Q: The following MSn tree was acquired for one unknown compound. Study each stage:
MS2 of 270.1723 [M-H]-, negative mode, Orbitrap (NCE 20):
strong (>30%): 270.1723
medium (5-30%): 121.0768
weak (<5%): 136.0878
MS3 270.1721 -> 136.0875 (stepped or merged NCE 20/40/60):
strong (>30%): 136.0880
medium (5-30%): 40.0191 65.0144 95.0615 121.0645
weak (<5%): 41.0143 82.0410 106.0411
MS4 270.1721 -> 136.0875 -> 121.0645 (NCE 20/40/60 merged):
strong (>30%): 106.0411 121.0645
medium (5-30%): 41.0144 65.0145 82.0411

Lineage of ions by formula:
C15H20N5- -(C8H10N2)-> C7H10N3- -(CH3)-> C6H7N3-
1. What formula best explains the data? C15H21N5
2. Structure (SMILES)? CCc1cc(N2CCC(c3ncc[nH]3)CC2)nc(C)n1
